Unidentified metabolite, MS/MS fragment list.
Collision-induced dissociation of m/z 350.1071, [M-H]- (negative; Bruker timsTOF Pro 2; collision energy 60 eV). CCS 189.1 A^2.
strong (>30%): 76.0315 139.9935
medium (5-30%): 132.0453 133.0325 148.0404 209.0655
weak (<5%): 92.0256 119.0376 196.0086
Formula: C17H21NO5S
Smiles: O=C(O)C1CCN(C(=O)c2ccc(S(=O)(=O)C3CCCC3)cc2)C1
